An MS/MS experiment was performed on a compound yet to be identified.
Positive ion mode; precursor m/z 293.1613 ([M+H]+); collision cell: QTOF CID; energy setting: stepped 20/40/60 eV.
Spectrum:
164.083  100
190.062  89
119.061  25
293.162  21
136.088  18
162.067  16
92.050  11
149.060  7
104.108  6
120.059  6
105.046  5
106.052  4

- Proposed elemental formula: C14H20N4O3
- Structural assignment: CCC(COC)NC(=O)Nc1cc(-c2ccco2)nn1C
- Record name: 1-[3-(furan-2-yl)-1-methyl-1H-pyrazol-5-yl]-3-(1-methoxybutan-2-yl)urea
